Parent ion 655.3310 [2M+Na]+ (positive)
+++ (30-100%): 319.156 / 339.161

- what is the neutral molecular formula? C14H22F2N4O2
- Precursor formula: C28H44F4N8NaO4+
- Double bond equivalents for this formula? 5
- Compound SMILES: Cc1nn(C(F)F)c(C)c1CC(=O)NCC(=O)NC(C)(C)C
- Instrument: Bruker timsTOF Pro 2
- CE: 60 eV
- CCS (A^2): 252.0
